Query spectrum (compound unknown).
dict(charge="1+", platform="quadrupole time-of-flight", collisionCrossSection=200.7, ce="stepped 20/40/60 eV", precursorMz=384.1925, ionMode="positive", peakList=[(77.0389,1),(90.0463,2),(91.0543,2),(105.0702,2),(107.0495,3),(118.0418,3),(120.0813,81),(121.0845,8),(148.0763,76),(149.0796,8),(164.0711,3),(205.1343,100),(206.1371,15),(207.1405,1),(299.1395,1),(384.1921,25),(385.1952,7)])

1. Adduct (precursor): [M+H]+
2. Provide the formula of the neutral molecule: C21H25N3O4
3. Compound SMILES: O1CCOc2cc(NC(=O)C(C)N(C)Cc3ccc(C(=O)NC)cc3)ccc21
4. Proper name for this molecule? 4-[({1-[(2,3-dihydro-1,4-benzodioxin-6-yl)carbamoyl]ethyl}(methyl)amino)methyl]-N-methylbenzamide
